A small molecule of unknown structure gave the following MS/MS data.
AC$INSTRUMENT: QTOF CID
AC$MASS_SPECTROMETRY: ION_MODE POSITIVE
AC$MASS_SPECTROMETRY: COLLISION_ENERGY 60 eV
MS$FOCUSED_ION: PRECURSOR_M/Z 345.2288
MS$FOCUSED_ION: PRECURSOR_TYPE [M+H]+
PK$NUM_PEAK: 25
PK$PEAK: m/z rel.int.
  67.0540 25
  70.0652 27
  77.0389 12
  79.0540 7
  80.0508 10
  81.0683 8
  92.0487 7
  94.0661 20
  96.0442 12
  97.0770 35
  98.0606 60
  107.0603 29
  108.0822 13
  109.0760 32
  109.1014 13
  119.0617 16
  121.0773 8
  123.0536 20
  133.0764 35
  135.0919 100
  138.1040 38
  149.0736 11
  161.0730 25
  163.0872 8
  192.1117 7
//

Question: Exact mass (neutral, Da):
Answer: 344.2212
Question: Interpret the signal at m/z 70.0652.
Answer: C4H8N+
Question: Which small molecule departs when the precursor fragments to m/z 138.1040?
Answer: C12H17NO2
Question: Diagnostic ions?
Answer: 70.0652 = pyrrolinium (proline/pyrrolidine immonium)
Question: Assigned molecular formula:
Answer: C19H28N4O2
Question: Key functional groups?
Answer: amide, lactam, pyrazole
Question: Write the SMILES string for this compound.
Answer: Cc1c(C2C(C(=O)NCCC3=CCCCC3)CC(=O)N2C)cnn1C
